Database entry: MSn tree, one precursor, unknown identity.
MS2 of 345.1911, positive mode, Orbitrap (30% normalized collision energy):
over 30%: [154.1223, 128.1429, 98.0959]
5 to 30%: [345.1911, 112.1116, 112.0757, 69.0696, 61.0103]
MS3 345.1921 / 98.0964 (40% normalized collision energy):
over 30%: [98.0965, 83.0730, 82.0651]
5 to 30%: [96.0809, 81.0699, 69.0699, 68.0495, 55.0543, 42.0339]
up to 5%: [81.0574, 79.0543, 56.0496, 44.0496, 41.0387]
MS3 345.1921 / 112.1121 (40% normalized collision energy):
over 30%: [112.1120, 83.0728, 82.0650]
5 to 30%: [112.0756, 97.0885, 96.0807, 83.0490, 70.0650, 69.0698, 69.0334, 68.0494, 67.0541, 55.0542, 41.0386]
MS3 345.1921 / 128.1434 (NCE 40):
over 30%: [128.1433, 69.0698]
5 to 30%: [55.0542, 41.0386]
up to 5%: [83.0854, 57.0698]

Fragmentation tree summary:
C18H25N4O3+, minus C12H13N3O3 gives C6H12N+
C18H25N4O3+, minus C11H11N3O3 gives C7H14N+
C18H25N4O3+, minus C10H7N3O3 gives C8H18N+
Q: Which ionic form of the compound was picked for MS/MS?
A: [M+H]+
Q: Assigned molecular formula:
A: C18H24N4O3
Q: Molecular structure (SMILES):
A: CC1CCN(C(=O)Nc2ccc(C3=NNC(=O)CO3)cc2)CC1(C)C
